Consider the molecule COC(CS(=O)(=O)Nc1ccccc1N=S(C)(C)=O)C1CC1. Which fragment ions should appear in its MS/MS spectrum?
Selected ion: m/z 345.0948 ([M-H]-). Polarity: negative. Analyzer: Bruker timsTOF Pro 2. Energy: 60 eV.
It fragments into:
+++, above 30% of base peak: 63.963 [O2S-], 131.017 [C5H7O2S-]
++, 5-30%: 104.038, 106.054, 152.005
+, below 5%: 117.047, 163.044 [C6H11O3S-], 237.067
